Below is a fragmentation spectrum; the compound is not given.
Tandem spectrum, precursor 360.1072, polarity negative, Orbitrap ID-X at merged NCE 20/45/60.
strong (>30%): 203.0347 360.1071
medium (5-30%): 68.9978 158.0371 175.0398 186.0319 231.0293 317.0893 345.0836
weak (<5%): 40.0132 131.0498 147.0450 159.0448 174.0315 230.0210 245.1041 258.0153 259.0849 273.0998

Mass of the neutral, [M-H]- basis: 360.1072 + 1.0073 = 361.1145 Da
44 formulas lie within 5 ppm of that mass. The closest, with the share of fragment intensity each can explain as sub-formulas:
C11H16FN7O6 -0.4 ppm, 97%
C16H21F2NO4S -4.0 ppm, 97%
C18H19NO7 -4.6 ppm, 98%
Coverage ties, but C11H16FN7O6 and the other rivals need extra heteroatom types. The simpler C18H19NO7 is right (-4.6 ppm; RDBE 10).
Which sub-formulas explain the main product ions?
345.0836 C17H15NO7-, loss of a methyl radical (CH3)
317.0893 C16H15NO6-, loss of C2H3O
231.0293 C12H7O5-, loss of C6H11NO2
230.0210 C12H6O5-, loss of C6H12NO2
203.0347 C11H7O4-, loss of C7H11NO3
186.0319 C11H6O3-, loss of C7H12NO4
175.0398 C10H7O3-, loss of C8H11NO4
158.0371 C10H6O2-, loss of C8H12NO5
68.9978 C3HO2-, loss of C15H17NO5
Fragment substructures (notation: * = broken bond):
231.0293 *c1c(C)c2cc(OC)c(O)c(C=O)c2oc1=O
Correct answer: COc1cc2c(C)c(CC(=O)N3CCOCC3)c(=O)oc2c(C=O)c1O with formula C18H19NO7
